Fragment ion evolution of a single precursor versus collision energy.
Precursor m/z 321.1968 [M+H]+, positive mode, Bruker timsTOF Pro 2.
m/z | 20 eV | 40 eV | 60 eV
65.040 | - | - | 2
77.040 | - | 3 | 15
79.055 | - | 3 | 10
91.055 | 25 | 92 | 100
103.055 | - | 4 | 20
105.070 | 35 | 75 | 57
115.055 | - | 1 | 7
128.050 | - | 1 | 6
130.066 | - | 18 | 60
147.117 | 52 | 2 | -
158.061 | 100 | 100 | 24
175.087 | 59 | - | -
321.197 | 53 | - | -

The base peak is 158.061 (C10H8NO+) when the collision energy is low and 91.055 (C7H7+) when it is high.
1. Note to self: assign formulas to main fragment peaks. 175.087 C10H11N2O+, 158.061 C10H8NO+, 147.117 C11H15+, 130.066 C9H8N+, 105.070 C8H9+, 103.055 C8H7+, 91.055 C7H7+, 77.040 C6H5+
2. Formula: C21H24N2O
3. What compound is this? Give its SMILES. CC(C)(C)C(NCc1cc2ccccc2[nH]c1=O)c1ccccc1
